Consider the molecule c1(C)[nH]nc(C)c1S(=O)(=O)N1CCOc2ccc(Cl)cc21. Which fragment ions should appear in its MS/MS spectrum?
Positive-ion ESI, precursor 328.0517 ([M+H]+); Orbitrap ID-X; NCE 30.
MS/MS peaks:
161.038:100[C5H9N2O2S+] 169.029:65 96.068:26[C5H8N2+] 97.076:17[C5H9N2+] 168.021:11[C8H7ClNO+] 172.971:9 328.052:4[C13H15ClN3O3S+] 159.055:3
